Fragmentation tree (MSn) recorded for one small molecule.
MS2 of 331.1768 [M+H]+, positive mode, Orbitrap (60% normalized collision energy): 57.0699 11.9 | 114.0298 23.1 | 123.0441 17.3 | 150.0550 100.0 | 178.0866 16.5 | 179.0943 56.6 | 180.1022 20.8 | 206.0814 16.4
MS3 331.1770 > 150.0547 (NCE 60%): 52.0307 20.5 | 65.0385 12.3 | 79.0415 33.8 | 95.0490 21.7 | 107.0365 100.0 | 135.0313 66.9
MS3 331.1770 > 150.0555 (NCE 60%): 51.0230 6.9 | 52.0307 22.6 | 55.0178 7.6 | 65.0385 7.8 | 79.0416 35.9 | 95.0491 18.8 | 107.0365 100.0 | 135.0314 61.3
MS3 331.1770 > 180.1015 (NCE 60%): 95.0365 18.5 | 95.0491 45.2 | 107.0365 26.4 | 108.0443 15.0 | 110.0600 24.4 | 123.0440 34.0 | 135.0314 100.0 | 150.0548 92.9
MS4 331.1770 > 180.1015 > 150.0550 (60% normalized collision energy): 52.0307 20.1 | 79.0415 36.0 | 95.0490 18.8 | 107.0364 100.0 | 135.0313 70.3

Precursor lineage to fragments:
C17H23N4O3+ -(C9H15N3O)-> C8H8NO2+
C17H23N4O3+ -(C9H15N3O)-> C8H8NO2+
C17H23N4O3+ -(C7H9N3O)-> C10H14NO2+ -(C2H6)-> C8H8NO2+
- Assigned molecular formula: C17H22N4O3
- Best-matching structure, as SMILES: COc1ccc2c(c1)N(C(=O)c1ncn(C(C)(C)C)n1)CC(C)O2
